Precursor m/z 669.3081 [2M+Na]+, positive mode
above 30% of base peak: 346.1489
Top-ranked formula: C14H21N5O4. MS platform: Bruker timsTOF Pro 2. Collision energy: 20 eV. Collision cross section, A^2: 256.9.
